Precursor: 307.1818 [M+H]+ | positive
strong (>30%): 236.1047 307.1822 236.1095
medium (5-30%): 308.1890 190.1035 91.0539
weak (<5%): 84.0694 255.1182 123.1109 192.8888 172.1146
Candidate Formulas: C17H23FN2O2 (+0.5 ppm), C19H27ClO (-1.7 ppm), C7H21F3N8O2 (+1.9 ppm), C16H28ClFO2 (-5.4 ppm), C10H20F2N8O (+5.6 ppm); 17 CHNOPSFCl formulas within 10 ppm
Formula: C17H23FN2O2
Fragments: 236.1095 C13H15FNO2+, 190.1035 C12H13FN+, 91.0539 C7H7+
Diagnostic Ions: 91.0539 = benzyl/tropylium
Groups: amide; alcohol; tertiary amine; benzene ring; pyrrolidine
Smiles: C(=O)(c1ccc(CN2CCCC2)cc1)N1CC(F)CC1CO
Instrument: Bruker timsTOF Pro 2
Collision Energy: 20 eV
Ccs: 195.9
